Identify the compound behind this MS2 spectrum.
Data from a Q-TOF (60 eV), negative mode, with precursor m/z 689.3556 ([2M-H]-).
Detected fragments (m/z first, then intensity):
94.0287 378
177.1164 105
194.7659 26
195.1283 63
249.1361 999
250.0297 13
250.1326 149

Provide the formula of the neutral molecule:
C17H23N5O3
Tentative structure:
CCCc1n[nH]c(C2CN(C(=O)CCn3ccccc3=O)CCO2)n1
Name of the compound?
1-{3-oxo-3-[2-(3-propyl-1H-1,2,4-triazol-5-yl)morpholin-4-yl]propyl}-1,2-dihydropyridin-2-one
